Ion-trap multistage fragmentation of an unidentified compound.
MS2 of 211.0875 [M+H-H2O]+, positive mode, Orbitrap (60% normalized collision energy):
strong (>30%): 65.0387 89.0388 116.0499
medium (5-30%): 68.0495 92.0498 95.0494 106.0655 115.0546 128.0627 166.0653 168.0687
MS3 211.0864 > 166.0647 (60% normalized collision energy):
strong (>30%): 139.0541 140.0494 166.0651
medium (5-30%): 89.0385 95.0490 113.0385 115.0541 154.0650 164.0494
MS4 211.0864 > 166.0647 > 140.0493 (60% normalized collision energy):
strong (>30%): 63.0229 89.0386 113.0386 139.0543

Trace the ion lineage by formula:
C13H11N2O+ -(CH3NO)-> C12H8N+ -(C2H2)-> C10H6N+
Question: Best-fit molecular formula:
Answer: C13H12N2O2
Question: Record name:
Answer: 2-(3-cyclopropyl-1H-pyrazol-1-yl)benzoic acid
Question: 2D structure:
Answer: OC(=O)c1ccccc1-n1ccc(C2CC2)n1
